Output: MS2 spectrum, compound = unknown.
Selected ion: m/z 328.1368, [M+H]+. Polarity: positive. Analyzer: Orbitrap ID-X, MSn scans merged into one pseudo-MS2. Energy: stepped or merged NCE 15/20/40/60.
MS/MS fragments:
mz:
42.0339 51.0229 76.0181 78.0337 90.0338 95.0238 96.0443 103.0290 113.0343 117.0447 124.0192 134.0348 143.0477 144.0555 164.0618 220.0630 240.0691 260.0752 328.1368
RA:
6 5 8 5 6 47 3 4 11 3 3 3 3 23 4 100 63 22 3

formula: C14H16F3N5O
smiles: Cn1cc(NC(=O)c2ccnn2C2CCCC2)c(C(F)(F)F)n1
